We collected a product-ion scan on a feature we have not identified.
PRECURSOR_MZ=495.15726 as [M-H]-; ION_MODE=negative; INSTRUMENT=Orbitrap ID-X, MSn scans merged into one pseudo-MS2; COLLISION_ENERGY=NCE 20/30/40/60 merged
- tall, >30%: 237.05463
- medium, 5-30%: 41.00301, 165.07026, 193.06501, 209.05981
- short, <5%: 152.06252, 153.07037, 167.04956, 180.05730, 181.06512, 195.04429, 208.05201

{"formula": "C29H24N2O6", "name": "EiM07-19711", "smiles": "CC(Oc1ccc2c(-c3ccccc3)cc(=O)oc2c1)C(=O)NC(Cc1c[nH]c2ccccc12)C(=O)O"}
